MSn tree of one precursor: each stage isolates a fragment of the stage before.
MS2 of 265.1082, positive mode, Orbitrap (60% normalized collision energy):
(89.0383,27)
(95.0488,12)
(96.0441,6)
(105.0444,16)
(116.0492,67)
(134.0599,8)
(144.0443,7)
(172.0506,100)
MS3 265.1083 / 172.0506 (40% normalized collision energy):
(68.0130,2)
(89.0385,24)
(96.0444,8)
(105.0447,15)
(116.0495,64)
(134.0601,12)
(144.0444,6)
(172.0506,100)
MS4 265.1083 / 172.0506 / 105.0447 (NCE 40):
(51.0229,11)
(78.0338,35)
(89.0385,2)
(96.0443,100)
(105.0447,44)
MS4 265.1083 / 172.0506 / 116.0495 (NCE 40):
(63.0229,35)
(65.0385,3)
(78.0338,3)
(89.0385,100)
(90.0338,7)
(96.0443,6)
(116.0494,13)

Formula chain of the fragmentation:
C15H13N4O+, minus C6H7N gives C9H6N3O+, minus CN2O gives C8H6N+
Determine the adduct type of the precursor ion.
[M+H]+
Give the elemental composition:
C15H12N4O
Suggested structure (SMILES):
O=C(Nc1ccccc1)c1cn[nH]c1-c1ccccn1
